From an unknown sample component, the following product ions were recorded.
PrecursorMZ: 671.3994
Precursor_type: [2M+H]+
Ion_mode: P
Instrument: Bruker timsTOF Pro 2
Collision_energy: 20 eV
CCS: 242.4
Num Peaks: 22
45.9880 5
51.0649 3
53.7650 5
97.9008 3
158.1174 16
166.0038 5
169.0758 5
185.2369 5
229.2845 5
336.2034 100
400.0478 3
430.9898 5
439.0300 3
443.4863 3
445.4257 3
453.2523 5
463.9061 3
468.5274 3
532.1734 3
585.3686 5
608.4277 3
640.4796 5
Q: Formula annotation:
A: C16H25N5O3
Q: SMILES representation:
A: COC(=O)C1(C)CN(C(=O)NCCc2nnc3n2CCC3)CC1C
